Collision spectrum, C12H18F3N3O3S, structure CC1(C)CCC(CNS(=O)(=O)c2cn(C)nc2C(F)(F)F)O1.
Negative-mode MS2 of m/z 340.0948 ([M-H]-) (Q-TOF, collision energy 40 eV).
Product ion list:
63.963 ... 5 / 64.971 ... 4 / 77.966 ... 4 / 109.021 ... 6 / 120.013 ... 4 / 121.078 ... 4 / 149.033 ... 100 / 190.054 ... 2 / 212.995 ... 12 / 228.006 ... 20 / 340.095 ... 20
CCS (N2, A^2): 175.3
